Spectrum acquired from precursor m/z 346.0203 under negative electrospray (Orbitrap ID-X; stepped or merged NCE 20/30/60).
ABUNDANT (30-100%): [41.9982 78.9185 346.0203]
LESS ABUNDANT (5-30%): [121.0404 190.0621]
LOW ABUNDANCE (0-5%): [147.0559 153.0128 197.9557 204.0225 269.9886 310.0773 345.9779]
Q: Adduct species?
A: [M-H]-
Q: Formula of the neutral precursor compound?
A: C15H14BrN3O2
Q: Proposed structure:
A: O=C(NCCNC(=O)c1ccccc1Br)c1ccncc1
